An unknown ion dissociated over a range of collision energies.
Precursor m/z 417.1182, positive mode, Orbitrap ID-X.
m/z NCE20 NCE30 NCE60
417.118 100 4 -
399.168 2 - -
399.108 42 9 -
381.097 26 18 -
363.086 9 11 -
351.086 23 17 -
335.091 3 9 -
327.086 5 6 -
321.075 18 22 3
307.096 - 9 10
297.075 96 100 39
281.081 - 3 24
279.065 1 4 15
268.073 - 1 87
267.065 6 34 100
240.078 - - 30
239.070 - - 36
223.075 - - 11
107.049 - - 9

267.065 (C16H11O4+) becomes the base peak at high energy, while 417.118 (C21H21O9+) holds that role at low energy.
Q: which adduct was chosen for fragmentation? [M+H]+
Assign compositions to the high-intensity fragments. 399.108 C21H19O8+; 381.097 C21H17O7+; 363.086 C21H15O6+; 351.086 C20H15O6+; 321.075 C19H13O5+; 297.075 C17H13O5+; 281.081 C17H13O4+; 279.065 C17H11O4+
What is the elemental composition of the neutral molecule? C21H20O9
What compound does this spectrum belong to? Puerarin
Structure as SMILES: c1cc2c(=O)c(-c3ccc(O)cc3)coc2c(C2OC(CO)C(O)C(O)C2O)c1O
Organisms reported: Pueraria montana, Pueraria tuberosa, Pueraria edulis, Pueraria calycina
